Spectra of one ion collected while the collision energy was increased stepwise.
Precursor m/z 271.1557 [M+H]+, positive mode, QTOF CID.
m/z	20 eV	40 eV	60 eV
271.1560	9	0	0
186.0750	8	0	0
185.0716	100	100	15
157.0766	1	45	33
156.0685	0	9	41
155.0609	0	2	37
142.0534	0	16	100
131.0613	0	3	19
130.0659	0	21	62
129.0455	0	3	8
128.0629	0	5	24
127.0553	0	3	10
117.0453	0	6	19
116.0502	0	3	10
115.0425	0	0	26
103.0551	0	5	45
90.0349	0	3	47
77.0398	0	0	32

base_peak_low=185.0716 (C11H9N2O+); base_peak_high=142.0534 (C9H6N2+)
Question: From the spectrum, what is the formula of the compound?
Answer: C15H18N4O
Question: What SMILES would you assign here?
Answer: c1cc(C(=O)N2CCC(N)C2)ccc1-n1cc(C)cn1
